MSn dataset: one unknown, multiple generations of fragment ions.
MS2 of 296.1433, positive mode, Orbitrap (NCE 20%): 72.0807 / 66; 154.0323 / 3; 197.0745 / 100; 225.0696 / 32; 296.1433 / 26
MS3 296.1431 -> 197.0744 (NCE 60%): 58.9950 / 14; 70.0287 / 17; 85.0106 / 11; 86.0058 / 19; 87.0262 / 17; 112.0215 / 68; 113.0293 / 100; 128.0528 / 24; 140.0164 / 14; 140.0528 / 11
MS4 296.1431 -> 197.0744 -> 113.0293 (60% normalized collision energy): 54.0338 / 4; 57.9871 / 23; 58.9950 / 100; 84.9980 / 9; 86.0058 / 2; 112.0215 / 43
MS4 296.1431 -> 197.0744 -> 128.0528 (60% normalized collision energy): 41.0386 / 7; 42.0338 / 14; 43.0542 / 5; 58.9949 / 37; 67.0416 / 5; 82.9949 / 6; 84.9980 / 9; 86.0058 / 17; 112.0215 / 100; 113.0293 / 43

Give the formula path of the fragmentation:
C14H22N3O2S+ -(C5H9NO)-> C9H13N2OS+ -(C4H6NO)-> C5H7NS+
C14H22N3O2S+ -(C5H9NO)-> C9H13N2OS+ -(C3H3NO)-> C6H10NS+
Which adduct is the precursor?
[M+H]+
Formula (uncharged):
C14H21N3O2S
Elucidated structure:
CC(NC(=O)c1cnc(C(C)C)s1)C(=O)N1CCCC1
Compound:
N-[(2S)-1-oxo-1-(pyrrolidin-1-yl)propan-2-yl]-2-(propan-2-yl)-1,3-thiazole-5-carboxamide
